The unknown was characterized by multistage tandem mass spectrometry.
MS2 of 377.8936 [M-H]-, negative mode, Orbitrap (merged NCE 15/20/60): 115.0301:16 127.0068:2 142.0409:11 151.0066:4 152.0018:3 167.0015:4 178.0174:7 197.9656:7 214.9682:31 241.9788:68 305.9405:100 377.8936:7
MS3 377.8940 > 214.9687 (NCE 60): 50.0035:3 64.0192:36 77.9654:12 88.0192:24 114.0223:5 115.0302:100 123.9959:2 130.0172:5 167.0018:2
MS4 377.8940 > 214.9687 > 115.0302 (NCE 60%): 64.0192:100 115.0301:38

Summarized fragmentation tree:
C8H7Cl3N3O4S2- -(CH3Cl2NO2S)-> C7H4ClN2O2S-
FORMULA	C8H8Cl3N3O4S2
SMILES	c12cc(Cl)c(S(N)(=O)=O)cc1S(=O)(=O)NC(C(Cl)Cl)N2
